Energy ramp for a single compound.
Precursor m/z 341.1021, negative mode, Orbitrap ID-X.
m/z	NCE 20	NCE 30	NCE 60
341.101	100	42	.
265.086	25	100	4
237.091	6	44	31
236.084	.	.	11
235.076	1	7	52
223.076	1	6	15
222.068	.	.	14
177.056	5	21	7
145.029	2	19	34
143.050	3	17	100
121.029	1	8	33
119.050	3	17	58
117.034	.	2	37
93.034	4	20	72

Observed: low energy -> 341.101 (C19H17O6-) base peak; high energy -> 143.050 (C10H7O-) base peak.
adduct: [M-H]-
fragments: 265.086 C17H13O3-; 237.091 C16H13O2-; 236.084 C16H12O2-; 235.076 C16H11O2-; 223.076 C15H11O2-; 222.068 C15H10O2-; 177.056 C10H9O3-; 145.029 C9H5O2-
formula: C19H18O6
smiles: COC(=O)C1C(c2ccc(O)cc2)C(C(=O)O)C1c1ccc(O)cc1
